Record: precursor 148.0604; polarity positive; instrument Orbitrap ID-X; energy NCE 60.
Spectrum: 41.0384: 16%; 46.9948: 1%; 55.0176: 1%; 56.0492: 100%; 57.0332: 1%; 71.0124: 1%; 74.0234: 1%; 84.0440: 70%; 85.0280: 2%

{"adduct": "[M+H]+", "formula": "C5H9NO4", "class": "Carboxylic acids and derivatives / Amino acids, peptides, and analogues", "np_class": "Amino acids and Peptides / Small peptides", "groups": "carboxylic acid, primary amine", "smiles": "NC(CCC(=O)O)C(=O)O", "name": "L-glutamic acid"}
